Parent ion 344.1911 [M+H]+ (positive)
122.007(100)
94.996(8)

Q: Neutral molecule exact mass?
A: 343.1831
Q: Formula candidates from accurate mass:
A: C15H26FN5OS (-1.1 ppm), C13H29NO9 (-1.2 ppm), C18H25N5S (+2.2 ppm), C12H30ClN5O2S (+8.6 ppm); 35 CHNOPSFCl formulas within 10 ppm
Q: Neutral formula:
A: C18H25N5S
Q: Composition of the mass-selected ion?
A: C18H26N5S+
Q: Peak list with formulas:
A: 122.007 C6H4NS+; 94.996 C5H3S+
Q: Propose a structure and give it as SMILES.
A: CN(Cc1ccc(C#N)s1)CC1CCCN(C)C1c1cnn(C)c1
Q: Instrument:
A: Bruker timsTOF Pro 2
Q: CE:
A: 60 eV
Q: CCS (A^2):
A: 184.7
